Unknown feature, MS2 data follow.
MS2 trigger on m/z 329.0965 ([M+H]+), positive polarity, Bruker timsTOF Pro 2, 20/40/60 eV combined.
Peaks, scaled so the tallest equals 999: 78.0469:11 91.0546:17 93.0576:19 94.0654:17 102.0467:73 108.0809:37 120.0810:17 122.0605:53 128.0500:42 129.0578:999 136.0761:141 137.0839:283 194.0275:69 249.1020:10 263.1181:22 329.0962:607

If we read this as [M+H]+, the neutral should be 329.0965 - 1.0073 = 328.0892 Da.
formula_candidates=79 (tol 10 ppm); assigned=C17H16N2O3S; error=+3.2 ppm; rdbe=11
Product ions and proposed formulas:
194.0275 C9H8NO2S+, loss of C8H9NO
137.0839 C8H11NO+, loss of C9H6NO2S
136.0761 C8H10NO+, loss of C9H7NO2S
129.0578 C9H7N+, loss of C8H10NO3S
128.0500 C9H6N+, loss of C8H11NO3S
122.0605 C7H8NO+, loss of C10H9NO2S
108.0809 C7H10N+, loss of C10H7NO3S
102.0467 C8H6+, loss of C9H11N2O3S
Result: N-(3-hydroxy-2,4-dimethylphenyl)quinoline-5-sulfonamide | C17H16N2O3S | Cc1ccc(NS(=O)(=O)c2cccc3ncccc23)c(C)c1O
